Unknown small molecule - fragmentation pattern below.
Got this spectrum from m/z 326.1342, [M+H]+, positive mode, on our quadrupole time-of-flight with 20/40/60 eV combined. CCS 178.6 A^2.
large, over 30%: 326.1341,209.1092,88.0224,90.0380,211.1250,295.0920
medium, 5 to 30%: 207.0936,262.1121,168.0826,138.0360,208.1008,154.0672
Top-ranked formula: C15H20FN3O2S. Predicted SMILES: COc1cc(F)ccc1N1CCN(C(=O)C2CSCN2)CC1.
